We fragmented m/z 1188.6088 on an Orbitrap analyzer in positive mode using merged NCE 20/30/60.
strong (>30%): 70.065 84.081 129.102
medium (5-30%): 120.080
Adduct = [M+H]+
Formula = C54H85N13O15S
Diagnostic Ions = 120.080 = phenylalanine immonium, 70.065 = pyrrolinium (proline/pyrrolidine immonium)
Name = Eledoisin
Smiles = CCC(C)C(NC(=O)C(Cc1ccccc1)NC(=O)C(C)NC(=O)C(CC(=O)O)NC(=O)C(CCCCN)NC(=O)C(CO)NC(=O)C1CCCN1C(=O)C1CCC(=O)N1)C(=O)NCC(=O)NC(CC(C)C)C(=O)NC(CCSC)C(N)=O
